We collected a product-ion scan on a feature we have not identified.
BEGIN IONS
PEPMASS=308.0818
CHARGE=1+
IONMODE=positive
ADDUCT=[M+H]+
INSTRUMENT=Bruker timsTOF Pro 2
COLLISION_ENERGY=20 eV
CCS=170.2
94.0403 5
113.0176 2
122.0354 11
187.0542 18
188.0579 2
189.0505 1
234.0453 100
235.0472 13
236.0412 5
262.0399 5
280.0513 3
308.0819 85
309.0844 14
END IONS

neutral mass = 307.0739
precursor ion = C12H14N5O3S+
fragments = 234.0453 C9H8N5OS+; 187.0542 C7H11N2O2S+; 122.0354 C5H4N3O+
neutral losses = C3H6O2 (C3H6O2 (methyl acetate or propionic acid)) to 234.0453
formula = C12H13N5O3S
rdbe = 9
groups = ester; amide; aniline nitrogen; thiazole
smiles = s1cc(CC(=O)OCC)nc1NC(=O)c1nccnc1N
name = ethyl 2-[2-(3-aminopyrazine-2-amido)-1,3-thiazol-4-yl]acetate
